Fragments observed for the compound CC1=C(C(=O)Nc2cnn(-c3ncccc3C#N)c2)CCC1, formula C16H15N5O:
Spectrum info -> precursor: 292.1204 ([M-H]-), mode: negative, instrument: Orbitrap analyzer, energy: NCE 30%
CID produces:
118.0404 Th, 25 [C6H4N3-]
156.0433 Th, 16 [C8H4N4-]
157.0512 Th, 100 [C8H5N4-]
184.0620 Th, 55 [C9H6N5-]
265.1087 Th, 38 [C15H13N4O-]
292.1192 Th, 43 [C16H14N5O-]
